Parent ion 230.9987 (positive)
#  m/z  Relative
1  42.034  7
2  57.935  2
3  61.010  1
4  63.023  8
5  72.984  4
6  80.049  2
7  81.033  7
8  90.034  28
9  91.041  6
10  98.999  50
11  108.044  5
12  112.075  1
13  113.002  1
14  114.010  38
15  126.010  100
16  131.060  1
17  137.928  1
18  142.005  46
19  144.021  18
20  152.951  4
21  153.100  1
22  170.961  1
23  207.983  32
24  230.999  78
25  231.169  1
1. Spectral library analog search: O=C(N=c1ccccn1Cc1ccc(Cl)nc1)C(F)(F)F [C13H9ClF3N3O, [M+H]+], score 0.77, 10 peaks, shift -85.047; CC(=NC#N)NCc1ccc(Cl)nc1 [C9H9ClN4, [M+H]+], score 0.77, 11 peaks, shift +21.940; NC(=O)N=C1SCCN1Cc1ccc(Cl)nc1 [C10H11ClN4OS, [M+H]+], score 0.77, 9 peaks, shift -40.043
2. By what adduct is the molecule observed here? [M+H]+
3. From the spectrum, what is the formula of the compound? C8H7ClN2O2S
4. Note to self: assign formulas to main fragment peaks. 126.010 C6H5ClN+; 91.041 C6H5N+; 90.034 C6H4N+; 42.034 C2H4N+
5. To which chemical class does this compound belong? Thiadiazines / Benzothiadiazines
6. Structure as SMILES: CC1=NS(=O)(=O)c2cc(Cl)ccc2N1
7. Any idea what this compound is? diazoxide
8. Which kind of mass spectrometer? Orbitrap ID-X
9. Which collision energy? merged NCE 20/30/60
